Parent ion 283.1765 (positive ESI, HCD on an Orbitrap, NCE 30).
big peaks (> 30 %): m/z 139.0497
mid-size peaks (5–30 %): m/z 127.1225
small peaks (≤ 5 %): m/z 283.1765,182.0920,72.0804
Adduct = [M+H]+
Candidate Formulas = C13H22N4O3 (+0.1 ppm), C11H24F2N4S (+0.9 ppm), C8H23ClN8O (+3.1 ppm); 5 CHNOPSFCl formulas within 5 ppm
Formula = C13H22N4O3
Precursor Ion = C13H23N4O3+
Fragments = 139.0497 C6H7N2O2+; 127.1225 C7H15N2+
Smiles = COc1nn(C)cc1C(=O)N1CCN(CC(C)O)CC1
